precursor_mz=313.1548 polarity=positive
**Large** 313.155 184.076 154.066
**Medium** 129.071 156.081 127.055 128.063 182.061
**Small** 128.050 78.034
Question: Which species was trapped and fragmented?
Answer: [M+H]+
Question: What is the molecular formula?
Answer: C18H20N2O3
Question: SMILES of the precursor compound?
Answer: CC1COC(CO)CN1C(=O)c1cncc(-c2ccccc2)c1
Question: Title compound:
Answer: [5-methyl-4-(5-phenylpyridine-3-carbonyl)morpholin-2-yl]methanol
Question: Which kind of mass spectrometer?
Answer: Bruker timsTOF Pro 2
Question: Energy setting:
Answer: 20/40/60 eV combined
Question: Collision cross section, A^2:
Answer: 178.0
